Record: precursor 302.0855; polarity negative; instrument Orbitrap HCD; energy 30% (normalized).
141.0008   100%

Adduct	[M-H]-
Neutral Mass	303.0929
Candidate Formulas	C16H17NO3S (-0.5 ppm), C17H10FN5 (+2.5 ppm), C16H15ClFN3 (-3.6 ppm), C13H18FNO4S (-4.2 ppm), C9H14FN7O2S (+4.6 ppm); 24 CHNOPSFCl formulas within 5 ppm
Formula	C16H17NO3S
Precursor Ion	C16H16NO3S-
Smiles	Cc1ccccc1NC(=O)CCS(=O)(=O)c1ccccc1
Name	3-(benzenesulfonyl)-N-(2-methylphenyl)propanamide
